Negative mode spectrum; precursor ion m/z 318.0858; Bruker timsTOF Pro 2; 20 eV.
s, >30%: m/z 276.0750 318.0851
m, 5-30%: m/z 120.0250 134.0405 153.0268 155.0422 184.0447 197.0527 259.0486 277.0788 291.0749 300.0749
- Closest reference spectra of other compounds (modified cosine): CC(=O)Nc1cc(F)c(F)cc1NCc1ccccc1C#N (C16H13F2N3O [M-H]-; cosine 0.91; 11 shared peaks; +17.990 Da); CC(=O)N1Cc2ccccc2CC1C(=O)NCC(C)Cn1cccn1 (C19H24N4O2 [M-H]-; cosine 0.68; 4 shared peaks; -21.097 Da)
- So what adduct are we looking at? [M-H]-
- Exact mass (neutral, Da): 319.0932
- Which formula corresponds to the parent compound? C16H12F3N3O
- Which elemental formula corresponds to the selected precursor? C16H11F3N3O-
- Peak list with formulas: 300.0749 C16H9F3N3-; 291.0749 C15H10F3N2O-; 276.0750 C14H9F3N3-; 197.0527 C9H7F2N2O-; 155.0422 C7H5F2N2-; 153.0268 C7H3F2N2-; 134.0405 C8H5FN-; 120.0250 C7H3FN-
- Losses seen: H2O (water) to 300.0749, CHN (hydrogen cyanide) to 291.0749, C2H2O (ketene) to 276.0750
- Structure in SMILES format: Fc1cc(NC(C)=O)c(NCc2cc(F)ccc2C#N)cc1F
